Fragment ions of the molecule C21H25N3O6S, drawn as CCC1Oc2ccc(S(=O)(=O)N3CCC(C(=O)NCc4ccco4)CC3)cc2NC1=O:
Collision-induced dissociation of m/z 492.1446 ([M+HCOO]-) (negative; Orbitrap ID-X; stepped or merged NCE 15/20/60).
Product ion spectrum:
MEDIUM:
123.0318 [C6H5NO2-] / 133.0161 [C7H3NO2-] / 162.0188 / 163.0629 [C9H9NO2-] / 170.9987 [C6H5NO3S-] / 175.0628 / 176.0708 [C10H10NO2-] / 180.9829 / 181.9907 [C7H4NO3S-] / 185.0015 [C6H5N2O3S-] / 207.1126 [C11H15N2O2-] / 211.0297 / 240.0325 [C10H10NO4S-] / 418.1429 [C20H24N3O5S-]
STRONG:
255.0434 [C10H11N2O4S-] / 446.1391
